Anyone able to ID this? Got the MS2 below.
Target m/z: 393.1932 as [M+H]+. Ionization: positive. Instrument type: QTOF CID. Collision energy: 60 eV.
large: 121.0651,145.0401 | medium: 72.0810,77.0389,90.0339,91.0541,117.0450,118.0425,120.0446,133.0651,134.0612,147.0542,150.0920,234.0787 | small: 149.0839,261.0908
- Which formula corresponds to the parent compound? C22H24N4O3
- Enter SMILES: COc1ccc(C(CNC(=O)c2nc3ccccc3c(=O)[nH]2)N2CCCC2)cc1
